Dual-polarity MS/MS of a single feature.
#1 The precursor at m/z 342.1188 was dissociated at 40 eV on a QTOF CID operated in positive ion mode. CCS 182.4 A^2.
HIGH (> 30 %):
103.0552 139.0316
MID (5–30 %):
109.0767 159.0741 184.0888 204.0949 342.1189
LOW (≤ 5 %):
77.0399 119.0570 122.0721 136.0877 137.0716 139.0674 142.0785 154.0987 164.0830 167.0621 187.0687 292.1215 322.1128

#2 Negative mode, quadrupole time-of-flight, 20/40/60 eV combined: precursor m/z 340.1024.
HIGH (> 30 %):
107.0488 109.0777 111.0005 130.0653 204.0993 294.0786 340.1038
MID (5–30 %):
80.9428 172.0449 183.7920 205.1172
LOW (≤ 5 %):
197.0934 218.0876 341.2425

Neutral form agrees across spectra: 341.1115 from 342.1188 as [M+H]+; 341.1097 from 340.1024 as [M-H]-.
formula: C16H18ClF2N3O
fragments: from the [M-H]- precursor, 294.0786 C14H14ClFN3O-; 130.0653 C9H8N-; 111.0005 C6H4Cl-
smiles: Cc1nn(C(F)F)c(C)c1CC(=O)NC(C)c1ccc(Cl)cc1
